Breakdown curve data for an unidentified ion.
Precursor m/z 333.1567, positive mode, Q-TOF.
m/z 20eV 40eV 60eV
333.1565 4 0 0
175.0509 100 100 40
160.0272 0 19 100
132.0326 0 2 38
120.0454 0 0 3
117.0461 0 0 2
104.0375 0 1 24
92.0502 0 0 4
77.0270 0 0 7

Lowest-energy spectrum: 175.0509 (C9H7N2O2+) on top. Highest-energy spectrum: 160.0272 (C8H4N2O2+) on top.
- Precursor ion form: [M+H]+
- Candidate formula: C16H20N4O4
- Propose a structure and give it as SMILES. COc1cccn2ncc(C(=O)N3CCC(OC(=O)N(C)C)C3)c12
